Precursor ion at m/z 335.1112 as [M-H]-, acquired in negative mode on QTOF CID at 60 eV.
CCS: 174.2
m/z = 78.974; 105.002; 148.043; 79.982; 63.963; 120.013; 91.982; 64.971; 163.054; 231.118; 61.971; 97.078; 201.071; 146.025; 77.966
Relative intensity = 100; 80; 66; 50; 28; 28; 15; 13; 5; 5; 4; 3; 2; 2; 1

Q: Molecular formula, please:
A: C13H24N2O4S2
Q: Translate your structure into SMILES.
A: O=S(=O)(CC1CCC1)NC1CCCN(S(=O)(=O)C2CC2)C1
